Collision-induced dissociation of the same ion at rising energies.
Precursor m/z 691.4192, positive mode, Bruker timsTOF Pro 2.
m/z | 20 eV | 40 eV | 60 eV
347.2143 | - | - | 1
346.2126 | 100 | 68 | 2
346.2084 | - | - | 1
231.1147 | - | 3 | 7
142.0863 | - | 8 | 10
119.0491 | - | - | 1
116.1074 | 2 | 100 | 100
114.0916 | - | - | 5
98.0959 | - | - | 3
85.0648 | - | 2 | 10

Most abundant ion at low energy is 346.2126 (C19H28N3O3+); at high energy it is 116.1074 (C6H14NO+).
Adduct	[2M+H]+
Formula	C19H27N3O3
Smiles	CN(CC1CCCO1)C(=O)NCc1cccc(C(=O)N2CCCC2)c1
Name	3-methyl-3-[(oxolan-2-yl)methyl]-1-{[3-(pyrrolidine-1-carbonyl)phenyl]methyl}urea
